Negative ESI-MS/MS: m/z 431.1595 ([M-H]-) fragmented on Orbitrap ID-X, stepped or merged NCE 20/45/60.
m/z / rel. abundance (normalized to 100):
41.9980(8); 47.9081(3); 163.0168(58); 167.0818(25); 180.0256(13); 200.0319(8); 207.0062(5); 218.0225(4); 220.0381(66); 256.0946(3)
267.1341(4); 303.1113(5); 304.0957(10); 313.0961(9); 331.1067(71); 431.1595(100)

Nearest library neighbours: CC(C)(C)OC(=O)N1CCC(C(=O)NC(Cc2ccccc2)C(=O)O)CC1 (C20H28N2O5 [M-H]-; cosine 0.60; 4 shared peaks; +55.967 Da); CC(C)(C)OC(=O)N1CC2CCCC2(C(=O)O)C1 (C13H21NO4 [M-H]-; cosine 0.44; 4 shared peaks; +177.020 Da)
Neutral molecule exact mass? 432.1672
MolecularFormula: C20H24F4N2O4
Annotate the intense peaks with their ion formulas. 267.1341 C13H19N2O4-, 167.0818 C8H11N2O2-, 41.9980 CNO-
What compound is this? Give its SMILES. CC(C)(C)OC(=O)N1CCC(C(=O)NCC(=O)c2ccc(F)c(C(F)(F)F)c2)CC1
